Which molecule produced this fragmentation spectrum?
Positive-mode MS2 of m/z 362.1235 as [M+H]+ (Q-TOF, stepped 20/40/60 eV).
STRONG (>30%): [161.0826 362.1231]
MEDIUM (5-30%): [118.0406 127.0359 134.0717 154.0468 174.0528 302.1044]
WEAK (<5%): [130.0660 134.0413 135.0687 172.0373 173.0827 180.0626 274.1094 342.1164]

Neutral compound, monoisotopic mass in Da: 361.1150
Formula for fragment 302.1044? C17H12N5O+
What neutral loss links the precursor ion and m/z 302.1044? F3H3
Formula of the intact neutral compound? C17H14F3N5O
Calculate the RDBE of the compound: 12
Which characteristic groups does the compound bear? lactam; aniline nitrogen; benzene ring; pyrimidine; trifluoromethyl
Connectivity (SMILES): O=C1C(Nc2ncnc3[nH]ccc23)CCN1c1ccccc1C(F)(F)F
